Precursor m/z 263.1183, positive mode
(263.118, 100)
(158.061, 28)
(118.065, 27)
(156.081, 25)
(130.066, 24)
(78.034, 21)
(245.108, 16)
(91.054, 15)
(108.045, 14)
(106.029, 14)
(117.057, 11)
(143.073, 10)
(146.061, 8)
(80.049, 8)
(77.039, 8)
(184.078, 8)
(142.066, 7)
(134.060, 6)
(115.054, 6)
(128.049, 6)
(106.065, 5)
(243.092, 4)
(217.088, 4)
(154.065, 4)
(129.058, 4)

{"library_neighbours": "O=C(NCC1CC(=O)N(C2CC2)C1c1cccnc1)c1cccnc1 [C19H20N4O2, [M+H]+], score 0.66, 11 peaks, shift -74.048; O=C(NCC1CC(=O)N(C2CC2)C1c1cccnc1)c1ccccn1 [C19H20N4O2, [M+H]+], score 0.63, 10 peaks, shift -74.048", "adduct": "[M+H-CH3OH]+", "formula": "C18H18N2O2", "neutral_losses": "H2O (water) to 245.108", "rdbe": "11", "smiles": "c1(-c2cccnc2)ccc(CNc2ccccc2COC)o1", "instrument": "Bruker timsTOF Pro 2", "collision_energy": "stepped 20/40/60 eV", "ccs": "160.4"}
